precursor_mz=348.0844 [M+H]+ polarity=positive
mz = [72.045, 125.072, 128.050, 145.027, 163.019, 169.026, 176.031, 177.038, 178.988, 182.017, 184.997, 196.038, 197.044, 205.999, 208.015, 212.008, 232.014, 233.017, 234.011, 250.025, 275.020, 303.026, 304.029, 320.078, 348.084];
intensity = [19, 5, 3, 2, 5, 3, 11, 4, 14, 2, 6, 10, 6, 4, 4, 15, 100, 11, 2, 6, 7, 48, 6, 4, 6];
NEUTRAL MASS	347.0761
FORMULA	C13H13ClF3N5O
NEUTRAL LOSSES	C2H7N (dimethylamine or ethylamine) to 303.026
SMILES	CN(C)C(=O)NCc1cn(-c2cc(C(F)(F)F)ccc2Cl)nn1
INSTRUMENT	Bruker timsTOF Pro 2
COLLISION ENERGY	stepped 20/40/60 eV
CCS	178.0
